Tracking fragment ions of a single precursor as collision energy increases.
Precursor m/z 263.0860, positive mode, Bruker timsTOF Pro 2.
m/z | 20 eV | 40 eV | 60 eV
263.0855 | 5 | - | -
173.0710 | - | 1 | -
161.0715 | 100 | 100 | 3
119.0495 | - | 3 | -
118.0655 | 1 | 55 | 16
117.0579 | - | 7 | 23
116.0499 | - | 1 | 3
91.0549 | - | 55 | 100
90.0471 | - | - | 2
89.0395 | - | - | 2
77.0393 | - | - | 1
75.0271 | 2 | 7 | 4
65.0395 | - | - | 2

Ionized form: [M+H]+. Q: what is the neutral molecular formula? C13H14N2O2S. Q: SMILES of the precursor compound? CSCCC(=O)Nc1nc(-c2ccccc2)co1.
